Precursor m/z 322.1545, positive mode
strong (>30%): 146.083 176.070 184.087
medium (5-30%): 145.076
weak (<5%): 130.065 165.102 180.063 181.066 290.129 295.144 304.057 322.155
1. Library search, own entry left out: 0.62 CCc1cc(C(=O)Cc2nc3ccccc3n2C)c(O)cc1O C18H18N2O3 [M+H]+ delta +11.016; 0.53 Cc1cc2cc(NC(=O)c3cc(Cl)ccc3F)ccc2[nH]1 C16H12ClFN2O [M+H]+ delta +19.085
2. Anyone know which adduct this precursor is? [M+H]+
3. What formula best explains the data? C19H19N3O2
4. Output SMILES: COc1ccc(C(C#N)N2CCC(c3ccccc3)=N2)cc1OC
5. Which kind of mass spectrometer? Orbitrap ID-X
6. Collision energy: NCE 20%
